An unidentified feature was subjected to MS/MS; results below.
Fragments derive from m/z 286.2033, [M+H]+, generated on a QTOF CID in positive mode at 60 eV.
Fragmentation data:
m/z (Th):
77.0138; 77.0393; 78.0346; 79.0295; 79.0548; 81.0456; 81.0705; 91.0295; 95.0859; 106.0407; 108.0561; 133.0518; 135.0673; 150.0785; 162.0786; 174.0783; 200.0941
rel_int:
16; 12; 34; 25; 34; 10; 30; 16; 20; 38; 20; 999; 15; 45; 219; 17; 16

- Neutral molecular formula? C16H23N5
- Output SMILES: CC(C)C1N(c2ncnc3c2cnn3C)CC12CCCC2
